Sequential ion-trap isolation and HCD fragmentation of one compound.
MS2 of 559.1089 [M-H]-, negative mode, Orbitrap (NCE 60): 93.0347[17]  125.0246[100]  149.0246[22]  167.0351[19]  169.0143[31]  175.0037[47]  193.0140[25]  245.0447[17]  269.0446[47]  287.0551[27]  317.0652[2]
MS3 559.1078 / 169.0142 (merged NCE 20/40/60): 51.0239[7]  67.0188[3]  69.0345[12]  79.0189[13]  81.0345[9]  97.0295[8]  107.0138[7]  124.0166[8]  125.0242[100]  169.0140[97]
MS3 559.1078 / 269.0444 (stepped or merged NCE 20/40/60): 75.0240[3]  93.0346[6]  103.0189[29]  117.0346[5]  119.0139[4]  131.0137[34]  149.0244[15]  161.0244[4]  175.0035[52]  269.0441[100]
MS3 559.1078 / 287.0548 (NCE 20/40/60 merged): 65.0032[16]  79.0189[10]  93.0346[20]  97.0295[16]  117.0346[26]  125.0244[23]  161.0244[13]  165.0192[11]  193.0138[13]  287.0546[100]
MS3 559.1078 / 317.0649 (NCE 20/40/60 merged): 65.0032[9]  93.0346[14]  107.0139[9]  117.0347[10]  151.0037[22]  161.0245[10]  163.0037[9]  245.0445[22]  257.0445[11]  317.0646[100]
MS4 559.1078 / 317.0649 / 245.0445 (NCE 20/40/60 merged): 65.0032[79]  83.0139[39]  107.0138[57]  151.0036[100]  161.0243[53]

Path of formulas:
C26H23O14-, minus C19H18O9 gives C7H5O5-
C26H23O14-, minus C11H14O9 gives C15H9O5-
C26H23O14-, minus C11H12O8 gives C15H11O6-
C26H23O14-, minus C10H10O7 gives C16H13O7-, minus C3H4O2 gives C13H9O5-
FORMULA	C26H24O14
CLASS	Carbohydrates and carbohydrate conjugates
SMILES	c1(C(=O)c2c(O)cc(O)c(C3OC(CO)C(O)C(O)C3OC(=O)c3cc(O)c(O)c(O)c3)c2O)ccc(O)cc1
